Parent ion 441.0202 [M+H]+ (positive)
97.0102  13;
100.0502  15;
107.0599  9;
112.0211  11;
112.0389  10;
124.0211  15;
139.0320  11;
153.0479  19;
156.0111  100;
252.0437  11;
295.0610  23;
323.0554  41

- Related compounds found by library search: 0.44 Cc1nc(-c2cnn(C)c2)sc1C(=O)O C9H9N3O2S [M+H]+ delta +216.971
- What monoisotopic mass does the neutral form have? 440.0144
- Formula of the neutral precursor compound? C13H12N8O4S3
- Label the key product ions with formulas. 323.0554 C11H11N6O4S+, 295.0610 C10H11N6O3S+, 156.0111 C6H6NO2S+, 112.0211 C5H6NS+
- Neutral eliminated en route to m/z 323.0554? C2H2N2S2
- Identify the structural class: Organoheterocyclic compounds > Lactams > Beta lactams
- What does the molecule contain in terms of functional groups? carboxylic acid, amide, lactam, thioether
- Please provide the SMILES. O=C(Cn1cnnn1)NC1C(=O)N2C(C(=O)O)=C(CSc3nncs3)CSC12
- Name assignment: Ceftezole
- MS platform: Orbitrap ID-X
- CE: NCE 15/20/60 merged
